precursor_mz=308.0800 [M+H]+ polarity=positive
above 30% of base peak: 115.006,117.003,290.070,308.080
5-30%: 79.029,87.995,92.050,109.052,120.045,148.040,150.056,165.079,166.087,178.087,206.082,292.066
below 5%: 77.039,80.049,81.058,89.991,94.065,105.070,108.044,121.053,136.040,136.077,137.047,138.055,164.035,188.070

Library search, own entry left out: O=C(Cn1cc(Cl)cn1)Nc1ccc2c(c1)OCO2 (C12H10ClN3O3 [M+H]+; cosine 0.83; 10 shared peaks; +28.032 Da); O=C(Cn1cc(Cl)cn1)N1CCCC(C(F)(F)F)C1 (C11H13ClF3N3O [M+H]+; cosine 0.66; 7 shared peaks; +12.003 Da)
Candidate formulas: C6H16Cl2FN7O2 (+0.2 ppm), C14H14ClN3O3 (+1.2 ppm), C11H21Cl2F2NS (-4.1 ppm), C6H19Cl2N7OS (-7.0 ppm), C15H17NO2S2 (+8.6 ppm); 61 CHNOPSFCl formulas within 10 ppm
Neutral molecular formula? C14H14ClN3O3
Q: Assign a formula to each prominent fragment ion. 290.070 C14H13ClN3O2+; 178.087 C10H12NO2+; 115.006 C4H4ClN2+
Candidate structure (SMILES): O=C(Cn1cc(Cl)cn1)Nc1ccc2c(c1)OCCCO2
MS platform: Bruker timsTOF Pro 2
Energy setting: stepped 20/40/60 eV
CCS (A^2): 172.7
